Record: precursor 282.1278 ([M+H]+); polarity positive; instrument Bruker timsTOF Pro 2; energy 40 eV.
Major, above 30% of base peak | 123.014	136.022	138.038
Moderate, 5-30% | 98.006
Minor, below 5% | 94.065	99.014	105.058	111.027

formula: C13H19N3O2S
smiles: O=C(NCC1(CO)CC1)NC(c1nccs1)C1CC1
